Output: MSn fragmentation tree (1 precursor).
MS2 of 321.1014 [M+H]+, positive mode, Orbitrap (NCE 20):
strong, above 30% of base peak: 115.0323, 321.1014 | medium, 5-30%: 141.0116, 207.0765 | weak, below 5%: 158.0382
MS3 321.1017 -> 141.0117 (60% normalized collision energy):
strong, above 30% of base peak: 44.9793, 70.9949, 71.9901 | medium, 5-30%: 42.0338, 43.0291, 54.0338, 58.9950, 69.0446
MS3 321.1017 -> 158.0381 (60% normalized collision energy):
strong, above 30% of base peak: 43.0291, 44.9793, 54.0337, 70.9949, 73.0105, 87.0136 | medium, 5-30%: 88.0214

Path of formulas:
C14H17N4O3S+ -(C9H12N2O2)-> C5H5N2OS+
C14H17N4O3S+ -(C9H9NO2)-> C5H8N3OS+
formula	C14H16N4O3S
smiles	COc1cccc(C=NNC(=O)c2sc(N)nc2C)c1OC
